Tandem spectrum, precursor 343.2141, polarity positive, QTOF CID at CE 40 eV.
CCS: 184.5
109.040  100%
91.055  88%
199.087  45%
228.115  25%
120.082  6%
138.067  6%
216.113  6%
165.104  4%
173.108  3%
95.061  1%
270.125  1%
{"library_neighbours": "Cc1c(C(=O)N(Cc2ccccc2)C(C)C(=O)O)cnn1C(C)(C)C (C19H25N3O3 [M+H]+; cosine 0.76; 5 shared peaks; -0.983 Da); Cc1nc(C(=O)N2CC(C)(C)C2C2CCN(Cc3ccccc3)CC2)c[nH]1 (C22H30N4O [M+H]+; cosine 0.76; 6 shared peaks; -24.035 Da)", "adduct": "[M+H]+", "neutral_mass": "342.2056", "formula": "C19H26N4O2", "precursor_ion": "C19H27N4O2+", "fragments": "228.115 C13H14N3O+, 216.113 C12H14N3O+, 199.087 C12H11N2O+, 165.104 C9H13N2O+, 120.082 C8H10N+, 109.040 C5H5N2O+, 91.055 C7H7+", "diagnostic_ions": "91.055 = benzyl/tropylium", "smiles": "Cc1cc(C(=O)N(CCC(N)=O)Cc2ccccc2)nn1C(C)(C)C"}
